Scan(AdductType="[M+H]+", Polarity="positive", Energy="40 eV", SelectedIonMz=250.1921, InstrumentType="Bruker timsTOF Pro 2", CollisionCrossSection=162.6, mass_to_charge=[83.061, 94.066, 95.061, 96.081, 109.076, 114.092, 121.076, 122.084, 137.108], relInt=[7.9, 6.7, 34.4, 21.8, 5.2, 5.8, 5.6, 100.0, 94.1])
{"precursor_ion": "C14H24N3O+", "fragments": "137.108 C8H13N2+, 122.084 C7H10N2+, 96.081 C6H10N+", "formula": "C14H23N3O", "groups": "alcohol; tertiary amine; pyrrolidine; pyrazole", "smiles": "CC(C)(C)c1n[nH]cc1CN1CC(O)C2(CC2)C1", "name": "5-[(3-tert-butyl-1H-pyrazol-4-yl)methyl]-5-azaspiro[2.4]heptan-7-ol"}
